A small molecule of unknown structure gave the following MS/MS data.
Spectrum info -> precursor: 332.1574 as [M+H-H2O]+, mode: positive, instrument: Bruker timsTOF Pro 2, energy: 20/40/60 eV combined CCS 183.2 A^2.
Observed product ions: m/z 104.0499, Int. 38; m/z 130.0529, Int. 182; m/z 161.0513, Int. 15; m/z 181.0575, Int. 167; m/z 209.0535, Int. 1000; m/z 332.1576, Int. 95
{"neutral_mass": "349.1602", "precursor_ion": "C18H20F2N3O+", "fragments": "209.0535 C10H7F2N2O+; 181.0575 C9H7F2N2+; 130.0529 C8H6N2+; 104.0499 C7H6N+", "formula": "C18H21F2N3O2", "rdbe": "9", "groups": "amide, alcohol, benzene ring, piperidine, imidazole", "smiles": "Cn1c(C(F)F)nc2cc(C(=O)N3CCCC(O)(C4CC4)C3)ccc21"}
